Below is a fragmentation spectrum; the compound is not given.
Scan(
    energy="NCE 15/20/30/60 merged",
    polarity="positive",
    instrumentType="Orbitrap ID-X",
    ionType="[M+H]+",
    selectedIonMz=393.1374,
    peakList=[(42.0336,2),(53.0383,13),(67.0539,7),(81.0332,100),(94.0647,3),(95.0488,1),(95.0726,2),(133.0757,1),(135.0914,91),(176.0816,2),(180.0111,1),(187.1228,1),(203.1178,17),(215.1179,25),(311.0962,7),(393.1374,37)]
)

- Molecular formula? C21H20N4O2S
- Proposed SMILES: Cn1nc(CN(Cc2ccco2)C(=O)c2nc3ccccc3s2)c2c1CCC2
